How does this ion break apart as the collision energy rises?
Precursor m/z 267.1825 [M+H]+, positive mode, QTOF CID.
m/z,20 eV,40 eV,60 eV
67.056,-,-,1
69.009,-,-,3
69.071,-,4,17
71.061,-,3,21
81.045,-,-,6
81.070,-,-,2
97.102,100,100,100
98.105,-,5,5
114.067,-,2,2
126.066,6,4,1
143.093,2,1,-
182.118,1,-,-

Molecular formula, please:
C13H22N4O2
What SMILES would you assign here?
CCC1(C(=O)NCc2nc(N(C)C)no2)CCCC1
